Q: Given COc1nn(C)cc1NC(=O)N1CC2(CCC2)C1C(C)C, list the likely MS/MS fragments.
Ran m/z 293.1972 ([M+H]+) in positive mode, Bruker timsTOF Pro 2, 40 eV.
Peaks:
TALL (> 30 %): 139.0384, 154.0620
MEDIUM (5–30 %): 81.0703, 126.0668
SHORT (≤ 5 %): 79.0549, 83.0483, 95.0862, 122.0354
Collision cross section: 172.6
